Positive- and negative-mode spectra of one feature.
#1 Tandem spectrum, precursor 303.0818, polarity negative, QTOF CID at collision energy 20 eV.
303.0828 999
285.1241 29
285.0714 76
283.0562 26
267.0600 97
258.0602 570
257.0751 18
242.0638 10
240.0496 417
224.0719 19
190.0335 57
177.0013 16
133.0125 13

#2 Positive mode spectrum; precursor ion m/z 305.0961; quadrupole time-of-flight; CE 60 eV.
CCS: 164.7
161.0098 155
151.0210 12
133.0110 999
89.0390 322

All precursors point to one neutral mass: 304.0891 from 303.0818 as [M-H]-, 304.0888 from 305.0961 as [M+H]+.
Which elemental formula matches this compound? C15H16N2O3S
For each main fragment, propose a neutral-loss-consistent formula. from the [M-H]- precursor, 285.0714 C15H13N2O2S-; 267.0600 C15H11N2OS-; 258.0602 C14H12NO2S-; 240.0496 C14H10NOS-; 190.0335 C10H8NOS-
In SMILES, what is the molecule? NC(=O)C1(O)CCCN(C(=O)c2cccc3ccsc23)C1
